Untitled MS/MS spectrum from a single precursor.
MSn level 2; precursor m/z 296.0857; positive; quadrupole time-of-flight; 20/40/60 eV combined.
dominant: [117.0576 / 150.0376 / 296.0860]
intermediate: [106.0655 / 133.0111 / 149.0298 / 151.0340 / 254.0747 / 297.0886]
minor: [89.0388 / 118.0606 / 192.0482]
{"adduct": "[M+H]+", "formula": "C16H13N3OS", "smiles": "CC(=O)Nc1ccc(-c2csc(-c3ccccn3)n2)cc1"}
